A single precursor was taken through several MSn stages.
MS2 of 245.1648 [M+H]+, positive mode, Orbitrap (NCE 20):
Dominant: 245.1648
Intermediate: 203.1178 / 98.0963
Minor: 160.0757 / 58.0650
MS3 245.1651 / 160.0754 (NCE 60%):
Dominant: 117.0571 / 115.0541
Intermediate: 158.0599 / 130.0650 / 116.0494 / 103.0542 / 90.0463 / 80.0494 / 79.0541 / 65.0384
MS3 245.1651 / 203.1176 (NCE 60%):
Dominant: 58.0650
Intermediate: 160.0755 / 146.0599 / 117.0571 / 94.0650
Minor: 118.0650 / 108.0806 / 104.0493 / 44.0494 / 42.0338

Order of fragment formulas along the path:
C15H21N2O+, minus C5H11N gives C10H10NO+
C15H21N2O+, minus C3H6 gives C12H15N2O+
- Elemental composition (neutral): C15H20N2O
- Translate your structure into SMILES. C=CCCN1CC2CC(C1)c1cccc(=O)n1C2
- Record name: Rhombifoline
- Name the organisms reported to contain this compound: Sophora microphylla, Sophora franchetiana and others
